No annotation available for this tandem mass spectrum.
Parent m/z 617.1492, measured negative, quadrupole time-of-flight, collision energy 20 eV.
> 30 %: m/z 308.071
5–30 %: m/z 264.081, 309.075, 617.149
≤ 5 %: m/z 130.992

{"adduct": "[2M-H]-", "formula": "C13H15N3O4S", "groups": "carboxylic acid, aniline nitrogen, sulfonamide, benzene ring, imidazole", "smiles": "CC(C)(C(=O)O)c1ccc(NS(=O)(=O)c2cnc[nH]2)cc1", "name": "2-[4-(1H-imidazole-4-sulfonamido)phenyl]-2-methylpropanoic acid"}
